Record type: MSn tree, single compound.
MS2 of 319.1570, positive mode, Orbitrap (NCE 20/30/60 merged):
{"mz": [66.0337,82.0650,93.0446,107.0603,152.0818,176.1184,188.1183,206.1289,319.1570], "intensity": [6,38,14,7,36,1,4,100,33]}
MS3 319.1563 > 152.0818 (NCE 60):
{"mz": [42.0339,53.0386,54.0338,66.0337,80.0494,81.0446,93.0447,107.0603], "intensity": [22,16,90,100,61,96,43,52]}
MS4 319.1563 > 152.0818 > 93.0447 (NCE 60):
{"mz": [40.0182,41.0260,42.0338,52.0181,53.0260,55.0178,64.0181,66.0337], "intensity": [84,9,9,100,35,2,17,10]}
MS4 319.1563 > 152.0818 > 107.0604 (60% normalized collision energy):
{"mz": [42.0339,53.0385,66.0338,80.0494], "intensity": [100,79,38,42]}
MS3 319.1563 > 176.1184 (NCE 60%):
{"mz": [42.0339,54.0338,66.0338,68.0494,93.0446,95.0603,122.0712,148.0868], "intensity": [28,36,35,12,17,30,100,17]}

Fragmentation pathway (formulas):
C16H20FN4O2+ -(C9H10FNO)-> C7H10N3O+ -(C2H5NO)-> C5H5N2+
C16H20FN4O2+ -(C9H10FNO)-> C7H10N3O+ -(CH3NO)-> C6H7N2+
C16H20FN4O2+ -(C6H6FNO2)-> C10H14N3+
Ion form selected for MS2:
[M+H]+
MolecularFormula:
C16H19FN4O2
Proposed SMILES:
O(c1ncccc1F)C1CCN(c2cc(C)nc(CO)n2)CC1
